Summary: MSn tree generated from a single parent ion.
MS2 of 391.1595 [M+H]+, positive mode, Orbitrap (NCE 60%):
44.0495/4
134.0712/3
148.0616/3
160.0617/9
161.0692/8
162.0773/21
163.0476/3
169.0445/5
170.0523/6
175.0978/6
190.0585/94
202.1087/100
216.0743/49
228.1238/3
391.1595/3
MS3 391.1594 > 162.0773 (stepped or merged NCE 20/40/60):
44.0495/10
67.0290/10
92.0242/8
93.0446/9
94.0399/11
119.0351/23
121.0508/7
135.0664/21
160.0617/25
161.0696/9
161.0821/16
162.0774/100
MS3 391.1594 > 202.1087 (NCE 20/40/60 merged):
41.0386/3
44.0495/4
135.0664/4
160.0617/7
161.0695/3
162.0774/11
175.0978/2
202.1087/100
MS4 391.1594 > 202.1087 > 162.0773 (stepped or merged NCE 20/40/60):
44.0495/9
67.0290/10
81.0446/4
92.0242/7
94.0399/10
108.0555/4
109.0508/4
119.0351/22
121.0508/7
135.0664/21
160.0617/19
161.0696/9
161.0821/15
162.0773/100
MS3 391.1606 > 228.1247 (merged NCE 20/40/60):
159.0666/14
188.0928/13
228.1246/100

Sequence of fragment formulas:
C17H18F3N8+ -(C10H10F3N3)-> C7H8N5+
C17H18F3N8+ -(C7H6F3N3)-> C10H12N5+ -(C3H4)-> C7H8N5+
C17H18F3N8+ -(C5H4F3N3)-> C12H14N5+
formula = C17H17F3N8
smiles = FC(F)(F)c1ccnc(N2CCN(c3ncnc4c3ncn4C3CC3)CC2)n1
